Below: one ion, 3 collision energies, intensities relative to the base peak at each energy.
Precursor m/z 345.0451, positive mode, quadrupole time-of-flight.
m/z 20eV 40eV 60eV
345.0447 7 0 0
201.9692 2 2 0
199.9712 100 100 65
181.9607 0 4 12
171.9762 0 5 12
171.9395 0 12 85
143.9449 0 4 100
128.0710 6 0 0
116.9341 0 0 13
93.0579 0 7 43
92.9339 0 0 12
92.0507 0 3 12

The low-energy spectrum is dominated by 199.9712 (C7H7BrNO+), the high-energy spectrum by 143.9449 (C4H3BrN+).
Q: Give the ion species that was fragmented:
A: [M+H]+
Q: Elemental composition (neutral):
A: C13H17BrN2O4
Q: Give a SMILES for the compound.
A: CCn1cc(Br)cc1C(=O)N1CCOC(CC(=O)O)C1
Q: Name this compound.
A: 2-[4-(4-bromo-1-ethyl-1H-pyrrole-2-carbonyl)morpholin-2-yl]acetic acid
